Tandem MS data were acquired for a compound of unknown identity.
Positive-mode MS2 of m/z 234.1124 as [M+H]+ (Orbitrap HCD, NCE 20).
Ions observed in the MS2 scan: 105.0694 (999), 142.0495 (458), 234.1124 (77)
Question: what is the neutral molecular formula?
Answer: C13H15NO3
Question: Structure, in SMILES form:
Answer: Cc1ccc(CN2CC(C(=O)O)CC2=O)cc1
